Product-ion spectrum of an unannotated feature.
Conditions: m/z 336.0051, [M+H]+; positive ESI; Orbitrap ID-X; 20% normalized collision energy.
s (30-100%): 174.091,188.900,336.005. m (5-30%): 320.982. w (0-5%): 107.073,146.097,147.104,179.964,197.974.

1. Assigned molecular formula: C15H14BrNOS
2. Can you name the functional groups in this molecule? ketone, aniline nitrogen, benzene ring, thiophene, aryl bromide
3. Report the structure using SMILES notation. CN(C)c1ccc(C=CC(=O)c2ccc(Br)s2)cc1
